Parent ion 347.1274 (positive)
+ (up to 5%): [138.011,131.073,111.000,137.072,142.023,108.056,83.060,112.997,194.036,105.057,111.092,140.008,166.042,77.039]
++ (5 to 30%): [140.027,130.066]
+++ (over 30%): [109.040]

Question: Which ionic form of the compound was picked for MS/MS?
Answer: [M+H]+
Question: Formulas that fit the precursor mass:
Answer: C17H19ClN4O2 (+1.4 ppm), C13H24ClFO7 (+1.9 ppm), C10H16ClFN10O (+5.8 ppm), C15H18ClF3N4 (+8.4 ppm); 88 CHNOPSFCl formulas within 10 ppm
Question: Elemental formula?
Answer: C17H19ClN4O2
Question: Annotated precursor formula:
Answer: C17H20ClN4O2+
Question: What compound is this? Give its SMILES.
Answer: CCn1nc(C)cc1C(=O)NC1CCN(c2cccc(Cl)c2)C1=O
Question: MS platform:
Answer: Bruker timsTOF Pro 2
Question: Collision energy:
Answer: 60 eV
Question: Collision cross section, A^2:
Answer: 192.1
